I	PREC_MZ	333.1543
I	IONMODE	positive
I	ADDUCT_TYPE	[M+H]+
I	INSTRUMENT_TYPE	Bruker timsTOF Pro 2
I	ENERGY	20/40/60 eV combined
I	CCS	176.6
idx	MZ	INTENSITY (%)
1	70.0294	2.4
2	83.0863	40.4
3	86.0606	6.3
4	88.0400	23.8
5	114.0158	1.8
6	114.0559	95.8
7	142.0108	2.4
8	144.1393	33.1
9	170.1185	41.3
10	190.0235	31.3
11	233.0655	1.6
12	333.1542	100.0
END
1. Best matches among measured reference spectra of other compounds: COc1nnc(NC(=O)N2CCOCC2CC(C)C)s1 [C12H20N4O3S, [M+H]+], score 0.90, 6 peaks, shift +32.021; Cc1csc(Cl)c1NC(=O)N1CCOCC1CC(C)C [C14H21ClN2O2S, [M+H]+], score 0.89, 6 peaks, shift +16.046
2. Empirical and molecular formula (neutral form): C14H19F3N4O2
3. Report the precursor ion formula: C14H20F3N4O2+
4. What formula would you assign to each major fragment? 190.0235 C6H3F3N3O+, 170.1185 C9H16NO2+, 144.1393 C8H18NO+, 114.0559 C5H8NO2+, 88.0400 C3H6NO2+, 86.0606 C4H8NO+, 83.0863 C6H11+
5. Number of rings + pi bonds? 6
6. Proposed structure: CC(C)CC1COCCN1C(=O)Nc1ccc(C(F)(F)F)nn1
